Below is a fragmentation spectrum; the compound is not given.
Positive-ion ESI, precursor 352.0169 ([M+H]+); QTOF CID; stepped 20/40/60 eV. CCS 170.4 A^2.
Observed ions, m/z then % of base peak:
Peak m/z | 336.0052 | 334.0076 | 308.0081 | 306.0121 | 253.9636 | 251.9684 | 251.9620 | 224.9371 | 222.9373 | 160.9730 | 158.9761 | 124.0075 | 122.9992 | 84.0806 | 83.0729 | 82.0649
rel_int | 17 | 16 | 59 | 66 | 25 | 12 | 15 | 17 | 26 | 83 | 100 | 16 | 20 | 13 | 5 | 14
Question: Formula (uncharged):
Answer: C13H15Cl2NO4S
Question: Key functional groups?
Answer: carboxylic acid; sulfonamide; benzene ring; piperidine; aryl chloride
Question: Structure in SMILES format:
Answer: c1(Cl)cc(C)c(S(=O)(=O)N2CCC(C(=O)O)CC2)cc1Cl
